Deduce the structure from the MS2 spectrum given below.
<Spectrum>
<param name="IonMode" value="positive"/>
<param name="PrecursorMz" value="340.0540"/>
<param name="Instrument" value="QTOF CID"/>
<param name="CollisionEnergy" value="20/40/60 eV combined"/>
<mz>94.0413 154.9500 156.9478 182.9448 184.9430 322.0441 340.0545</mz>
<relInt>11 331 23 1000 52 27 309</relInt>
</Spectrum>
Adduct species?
[M+H]+
Identify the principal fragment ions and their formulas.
182.9448 C7H4BrO+, 154.9500 C6H4Br+
Deduce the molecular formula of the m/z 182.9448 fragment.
C7H4BrO+
Molecular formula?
C15H18BrNO3
What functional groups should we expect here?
carboxylic acid, amide, benzene ring, aryl bromide
Annotated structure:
O=C(O)CC1CCCN(C(=O)c2ccccc2Br)CC1
Putative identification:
2-[1-(2-bromobenzoyl)azepan-4-yl]acetic acid
